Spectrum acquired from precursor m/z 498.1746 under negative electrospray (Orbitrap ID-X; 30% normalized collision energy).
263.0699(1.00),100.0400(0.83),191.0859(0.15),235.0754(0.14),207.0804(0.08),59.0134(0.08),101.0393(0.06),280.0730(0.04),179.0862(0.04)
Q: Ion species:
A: [M-H]-
Q: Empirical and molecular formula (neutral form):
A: C26H29NO9
Q: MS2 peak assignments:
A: 263.0699 C17H11O3-, 191.0859 C15H11-, 100.0400 C4H6NO2-
Q: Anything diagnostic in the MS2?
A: 59.0134 = acetate or sugar cross-ring ion
Q: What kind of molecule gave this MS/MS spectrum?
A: Organic oxygen compounds > Organooxygen compounds > Carbohydrates and carbohydrate conjugates
Q: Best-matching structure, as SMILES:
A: COCC1OC(OC2OC(=O)C(C(O)c3ccccc3)=C2c2ccccc2)C(NC(C)=O)C(O)C1O
